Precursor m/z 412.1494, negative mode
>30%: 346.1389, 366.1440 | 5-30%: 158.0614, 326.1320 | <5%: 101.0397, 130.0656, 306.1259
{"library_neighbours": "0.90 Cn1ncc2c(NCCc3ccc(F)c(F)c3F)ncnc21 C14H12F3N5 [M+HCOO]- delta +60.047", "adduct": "[M+HCOO]-", "candidate_formulas": "C9H22F4N7O2P (+0.9 ppm), C18H20F3N3O2 (+1.2 ppm), C12H26Cl2F3N5 (-1.5 ppm), C21H19F2N3O (+4.3 ppm), C14H16F3N9 (+8.5 ppm); 77 CHNOPSFCl formulas within 10 ppm", "formula": "C18H20F3N3O2", "neutral_losses": "CH2O2 (formic acid from the adduct) to 366.1440", "rdbe": "9", "smiles": "c12ccccc1c(=O)n(C)cc2C(=O)NC1CCCN(CC(F)(F)F)C1", "instrument": "Bruker timsTOF Pro 2", "collision_energy": "stepped 20/40/60 eV", "ccs": "196.6"}
